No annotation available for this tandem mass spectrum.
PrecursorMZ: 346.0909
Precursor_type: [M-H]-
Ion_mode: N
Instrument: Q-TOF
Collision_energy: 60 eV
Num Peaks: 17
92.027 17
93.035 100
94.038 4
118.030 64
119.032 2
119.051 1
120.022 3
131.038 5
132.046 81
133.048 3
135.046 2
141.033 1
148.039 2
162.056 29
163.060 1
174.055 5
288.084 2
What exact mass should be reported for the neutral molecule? 347.0981
Main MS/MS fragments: 162.056 C9H8NO2-, 132.046 C8H6NO-, 118.030 C7H4NO-, 93.035 C6H5O-, 92.027 C6H4O-
How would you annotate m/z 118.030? C7H4NO-
Seeing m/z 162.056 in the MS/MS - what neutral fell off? C6H7F3O3
What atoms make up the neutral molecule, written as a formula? C15H16F3NO5
Degrees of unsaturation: 7
Please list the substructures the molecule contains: carboxylic acid; amide; benzene ring; morpholine; trifluoromethyl
Q: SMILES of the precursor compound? O=C(O)COc1ccc(C(=O)N2CCOCC2CC(F)(F)F)cc1
